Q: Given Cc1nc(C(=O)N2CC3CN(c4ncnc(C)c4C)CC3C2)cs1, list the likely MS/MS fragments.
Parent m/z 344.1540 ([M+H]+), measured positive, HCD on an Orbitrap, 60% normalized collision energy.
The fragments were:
mz,intensity,formula
44.0493,4,C2H6N+
56.9791,3,
109.0758,6,C6H9N2+
126.0006,31,C5H4NOS+
128.0162,4,C5H6NOS+
136.0868,8,C7H10N3+
144.0113,100,
150.1025,3,C8H12N3+
174.1028,10,C10H12N3+
188.1181,2,C11H14N3+
344.1551,5,C17H22N5OS+
